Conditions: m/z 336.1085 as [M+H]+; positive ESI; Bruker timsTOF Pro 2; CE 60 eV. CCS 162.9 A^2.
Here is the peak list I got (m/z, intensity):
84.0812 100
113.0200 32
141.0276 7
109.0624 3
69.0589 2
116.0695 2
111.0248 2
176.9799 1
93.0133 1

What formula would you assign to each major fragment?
113.0200 C6H3F2+; 84.0812 C5H10N+
Elemental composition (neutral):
C14H19F2NO4S
Unsaturation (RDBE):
5
Functional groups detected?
methoxy; sulfonamide; benzene ring; morpholine; aryl fluoride
What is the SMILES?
COCC1CN(S(=O)(=O)c2cccc(F)c2F)CC(C)(C)O1
